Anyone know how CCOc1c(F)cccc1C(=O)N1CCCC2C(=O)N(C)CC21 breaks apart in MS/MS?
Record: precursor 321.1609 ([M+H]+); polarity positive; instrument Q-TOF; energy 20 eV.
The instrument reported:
| m/z | rel. int. | ion |
|---|---|---|
| 321.162 | 15 | C17H22FN2O3+ |
| 167.051 | 100 | C9H8FO2+ |
| 139.056 | 18 | C8H8FO+ |
| 139.020 | 6 | C7H4FO2+ |
CCS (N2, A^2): 171.5
